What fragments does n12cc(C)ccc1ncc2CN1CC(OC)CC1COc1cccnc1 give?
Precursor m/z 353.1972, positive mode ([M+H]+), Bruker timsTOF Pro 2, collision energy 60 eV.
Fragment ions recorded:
92.050 7 C6H6N+
133.077 7 C8H9N2+
145.077 100 C9H9N2+
CCS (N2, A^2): 269.4
